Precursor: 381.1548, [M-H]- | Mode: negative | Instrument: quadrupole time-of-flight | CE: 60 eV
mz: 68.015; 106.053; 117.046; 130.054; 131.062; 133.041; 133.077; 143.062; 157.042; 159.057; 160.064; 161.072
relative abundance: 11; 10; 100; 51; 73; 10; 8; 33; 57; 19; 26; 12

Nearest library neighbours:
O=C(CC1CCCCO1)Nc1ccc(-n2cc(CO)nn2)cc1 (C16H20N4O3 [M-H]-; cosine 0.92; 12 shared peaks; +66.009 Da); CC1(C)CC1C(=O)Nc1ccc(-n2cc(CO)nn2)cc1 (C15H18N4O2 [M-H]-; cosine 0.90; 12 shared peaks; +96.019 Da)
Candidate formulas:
C18H21F3N4O2 (+1.1 ppm), C15H22N6O6 (+5.2 ppm), C11H24FN8O4P (-5.6 ppm), C12H24ClFN8O3 (-6.1 ppm), C18H27ClN4OS (+7.0 ppm); 92 CHNOPSFCl formulas within 10 ppm
Neutral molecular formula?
C18H21F3N4O2
Tentative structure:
O=C(CC1CCC(C(F)(F)F)CC1)Nc1ccc(-n2cc(CO)nn2)cc1
